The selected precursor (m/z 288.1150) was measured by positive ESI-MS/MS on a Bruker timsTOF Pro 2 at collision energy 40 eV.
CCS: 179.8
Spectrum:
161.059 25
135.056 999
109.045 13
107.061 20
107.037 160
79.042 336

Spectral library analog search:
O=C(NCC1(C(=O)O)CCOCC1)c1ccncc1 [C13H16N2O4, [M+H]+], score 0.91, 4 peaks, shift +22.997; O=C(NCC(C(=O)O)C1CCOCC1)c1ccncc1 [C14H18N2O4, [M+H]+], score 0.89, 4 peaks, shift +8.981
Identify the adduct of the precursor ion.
[M+H]+
exact_mass_neutral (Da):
287.1070
Formula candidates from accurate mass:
C7H16ClF2N7O (+1.5 ppm), C9H22ClN3O3S (+2.4 ppm), C15H14FN3O2 (+2.5 ppm), C14H19ClFNO2 (-3.9 ppm), C11H20ClF2NO3 (-7.9 ppm); 29 CHNOPSFCl formulas within 10 ppm
Which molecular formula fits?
C15H14FN3O2
Key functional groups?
amide; benzene ring; pyridine; aryl fluoride
Elucidated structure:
O=C(CNC(=O)c1ccncc1)NCc1cccc(F)c1
